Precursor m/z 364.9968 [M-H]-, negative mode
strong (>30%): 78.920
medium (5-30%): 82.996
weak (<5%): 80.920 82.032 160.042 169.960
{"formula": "C15H15BrN2O2S", "fragments": "82.996 C4H3S-, 78.920 Br-", "smiles": "c1(Br)ccc(NC(=O)CCCNC(=O)c2ccsc2)cc1", "instrument": "Bruker timsTOF Pro 2", "collision_energy": "60 eV", "ccs": "177.2"}
